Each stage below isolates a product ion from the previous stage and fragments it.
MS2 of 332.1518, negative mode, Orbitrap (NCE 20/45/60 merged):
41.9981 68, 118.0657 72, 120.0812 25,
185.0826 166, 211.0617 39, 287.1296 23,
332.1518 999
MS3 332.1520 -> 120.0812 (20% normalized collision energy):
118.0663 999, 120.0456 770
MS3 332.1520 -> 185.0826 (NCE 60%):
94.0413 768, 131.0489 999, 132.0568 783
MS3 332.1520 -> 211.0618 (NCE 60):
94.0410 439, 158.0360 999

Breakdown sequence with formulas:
C19H18N5O- -(C11H8N4O)-> C8H10N-
C19H18N5O- -(C9H9NO)-> C10H9N4-
C19H18N5O- -(C8H11N)-> C11H7N4O-
{"adduct": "[M-H]-", "formula": "C19H19N5O", "smiles": "Cc1cncc(CCC(=O)Nc2ccc(Nc3ncccn3)cc2)c1"}
